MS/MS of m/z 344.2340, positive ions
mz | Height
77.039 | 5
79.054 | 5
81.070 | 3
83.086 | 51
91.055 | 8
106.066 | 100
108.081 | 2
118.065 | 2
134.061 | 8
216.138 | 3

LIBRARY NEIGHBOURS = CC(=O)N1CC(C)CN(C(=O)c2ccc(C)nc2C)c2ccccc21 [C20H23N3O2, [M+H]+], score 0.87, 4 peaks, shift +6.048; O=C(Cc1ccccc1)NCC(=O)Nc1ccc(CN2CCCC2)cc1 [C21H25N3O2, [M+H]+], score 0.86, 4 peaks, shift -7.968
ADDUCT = [M+H]+
FORMULA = C20H29N3O2
SMILES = CC(=O)N1CCN(Cc2ccccc2NC(=O)C2CCCCC2)CC1
INSTRUMENT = Bruker timsTOF Pro 2
COLLISION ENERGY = 60 eV
CCS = 188.5
